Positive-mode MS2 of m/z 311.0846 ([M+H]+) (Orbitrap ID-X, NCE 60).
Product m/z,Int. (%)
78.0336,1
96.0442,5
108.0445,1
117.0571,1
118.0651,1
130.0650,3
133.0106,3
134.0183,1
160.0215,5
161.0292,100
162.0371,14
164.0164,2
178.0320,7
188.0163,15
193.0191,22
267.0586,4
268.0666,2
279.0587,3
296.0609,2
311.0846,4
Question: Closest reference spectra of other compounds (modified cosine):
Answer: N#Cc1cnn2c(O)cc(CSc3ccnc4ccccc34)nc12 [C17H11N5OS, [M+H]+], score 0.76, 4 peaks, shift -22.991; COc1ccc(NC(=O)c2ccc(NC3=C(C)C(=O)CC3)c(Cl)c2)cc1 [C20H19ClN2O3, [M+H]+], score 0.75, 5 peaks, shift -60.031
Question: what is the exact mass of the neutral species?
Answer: 310.0776
Question: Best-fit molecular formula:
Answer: C17H14N2O2S
Question: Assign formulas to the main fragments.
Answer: 267.0586 C15H11N2OS+; 188.0163 C10H6NOS+; 162.0371 C9H8NS+; 161.0292 C9H7NS+; 160.0215 C9H6NS+
Question: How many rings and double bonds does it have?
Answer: 12
Question: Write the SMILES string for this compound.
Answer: COc1ccc(NC(=O)c2ccc(-c3ccsc3)nc2)cc1
Question: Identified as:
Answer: N-(4-METHOXYPHENYL)-6-(THIOPHEN-3-YL)PYRIDINE-3-CARBOXAMIDE
